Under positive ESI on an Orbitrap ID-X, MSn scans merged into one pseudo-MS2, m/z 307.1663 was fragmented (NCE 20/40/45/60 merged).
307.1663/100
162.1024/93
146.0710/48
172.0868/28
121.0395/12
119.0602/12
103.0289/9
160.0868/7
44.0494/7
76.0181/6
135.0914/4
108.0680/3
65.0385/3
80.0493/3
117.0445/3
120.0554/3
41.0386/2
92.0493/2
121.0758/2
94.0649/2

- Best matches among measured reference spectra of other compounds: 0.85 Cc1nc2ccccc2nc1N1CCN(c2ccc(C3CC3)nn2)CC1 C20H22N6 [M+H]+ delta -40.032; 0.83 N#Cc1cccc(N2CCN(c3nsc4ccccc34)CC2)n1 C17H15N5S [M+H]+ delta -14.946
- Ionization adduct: [M+H]+
- What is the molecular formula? C17H18N6
- Interpreted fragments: 172.0868 C10H10N3+; 162.1024 C9H12N3+; 160.0868 C9H10N3+; 146.0710 C8H8N3+; 119.0602 C7H7N2+; 103.0289 C6H3N2+; 76.0181 C5H2N+; 44.0494 C2H6N+
- What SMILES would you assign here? N#Cc1ccc(N2CCN(c3ccc(C4CC4)nn3)CC2)nc1
